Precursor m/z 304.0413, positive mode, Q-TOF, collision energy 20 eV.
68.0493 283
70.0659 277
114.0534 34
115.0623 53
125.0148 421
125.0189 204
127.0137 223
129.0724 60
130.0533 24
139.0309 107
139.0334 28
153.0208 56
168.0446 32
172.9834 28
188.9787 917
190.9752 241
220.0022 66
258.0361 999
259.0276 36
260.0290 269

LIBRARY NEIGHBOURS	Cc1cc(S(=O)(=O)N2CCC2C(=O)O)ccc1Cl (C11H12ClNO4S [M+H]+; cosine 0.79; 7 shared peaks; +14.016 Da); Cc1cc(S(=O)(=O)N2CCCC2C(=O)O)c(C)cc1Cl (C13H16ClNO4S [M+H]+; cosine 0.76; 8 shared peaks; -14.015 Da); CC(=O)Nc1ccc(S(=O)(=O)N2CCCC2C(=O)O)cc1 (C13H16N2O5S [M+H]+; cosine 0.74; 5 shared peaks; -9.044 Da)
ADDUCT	[M+H]+
CANDIDATE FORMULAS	C12H14ClNO4S (+2.7 ppm), C10H16ClF2NOS2 (+3.4 ppm), C10H11ClFN5OS (-5.5 ppm), C13H12F3NS2 (-7.6 ppm); 61 CHNOPSFCl formulas within 10 ppm
FORMULA	C12H14ClNO4S
FRAGMENTS	258.0361 C11H13ClNO2S+, 188.9787 C7H6ClO2S+, 125.0148 C7H6Cl+, 115.0623 C5H9NO2+, 114.0534 C5H8NO2+, 70.0659 C4H8N+, 68.0493 C4H6N+
GROUPS	carboxylic acid, sulfonamide, benzene ring, aryl chloride
SMILES	C=CCN(CC(=O)O)S(=O)(=O)c1cc(Cl)ccc1C
